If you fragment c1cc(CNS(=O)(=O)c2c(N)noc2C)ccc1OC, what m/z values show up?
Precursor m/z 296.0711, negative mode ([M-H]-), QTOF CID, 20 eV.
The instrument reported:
MAJOR (above 30% of base peak) at m/z 161.003 [C4H5N2O3S-], 296.072 [C12H14N3O4S-].
MODERATE (5-30%) at m/z 97.040 [C4H5N2O-], 161.073, 200.039 [C8H10NO3S-].
MINOR (below 5%) at m/z 63.962 [O2S-], 64.970 [HO2S-], 111.021.
CCS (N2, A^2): 167.5
